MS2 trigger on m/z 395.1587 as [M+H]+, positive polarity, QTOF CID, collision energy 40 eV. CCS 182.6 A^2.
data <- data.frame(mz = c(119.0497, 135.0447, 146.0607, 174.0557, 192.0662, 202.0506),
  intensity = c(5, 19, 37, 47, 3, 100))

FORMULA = C20H21F3N2O3
SMILES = C1CC(C(F)(F)F)C2(CCC2)CN1C(=O)c1ncoc1-c1ccc(OC)cc1
